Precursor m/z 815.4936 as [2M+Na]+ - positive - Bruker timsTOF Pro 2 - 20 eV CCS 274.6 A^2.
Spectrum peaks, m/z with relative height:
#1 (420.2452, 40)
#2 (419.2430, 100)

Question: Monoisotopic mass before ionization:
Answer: 396.2525
Question: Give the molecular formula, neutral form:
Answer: C23H32N4O2
